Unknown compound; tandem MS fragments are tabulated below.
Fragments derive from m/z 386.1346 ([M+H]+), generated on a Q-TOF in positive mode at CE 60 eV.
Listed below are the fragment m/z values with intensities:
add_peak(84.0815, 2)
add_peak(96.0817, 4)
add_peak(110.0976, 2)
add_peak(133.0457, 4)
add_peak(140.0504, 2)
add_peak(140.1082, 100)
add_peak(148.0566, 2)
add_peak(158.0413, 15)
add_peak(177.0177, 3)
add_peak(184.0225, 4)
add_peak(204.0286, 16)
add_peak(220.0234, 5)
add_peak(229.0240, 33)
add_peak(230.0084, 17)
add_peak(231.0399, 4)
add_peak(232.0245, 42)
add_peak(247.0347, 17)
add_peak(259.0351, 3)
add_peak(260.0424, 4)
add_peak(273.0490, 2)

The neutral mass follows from [M+H]+ as 386.1346 - 1.0073 = 385.1273 Da.
Taking C20H20FN3O2S from the 119 candidates at 10 ppm (+3.4 ppm error, RDBE 12).
Interpretation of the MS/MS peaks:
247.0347 C12H8FN2OS+, loss of C8H13NO
230.0084 C12H5FNOS+, loss of C8H16N2O
229.0240 C12H6FN2S+, loss of C8H15NO2
140.1082 C8H14NO+, loss of C12H7FN2OS
96.0817 C6H10N+, loss of C14H11FN2O2S
Match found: C20H20FN3O2S / O=c1[nH]c(CN2CCOC3CCCC32)nc2cc(-c3ccc(F)cc3)sc12
